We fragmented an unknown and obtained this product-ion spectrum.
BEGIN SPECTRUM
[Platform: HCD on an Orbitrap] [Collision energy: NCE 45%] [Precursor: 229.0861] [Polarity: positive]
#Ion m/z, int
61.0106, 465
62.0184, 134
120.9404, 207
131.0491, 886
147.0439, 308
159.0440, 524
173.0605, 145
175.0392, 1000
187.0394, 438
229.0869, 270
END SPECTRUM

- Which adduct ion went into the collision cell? [M+H-H2O]+
- Which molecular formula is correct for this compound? C14H14O4
- Annotated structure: CC1(C)Oc2cc3oc(=O)ccc3cc2CC1O
- What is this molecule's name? Decursinol
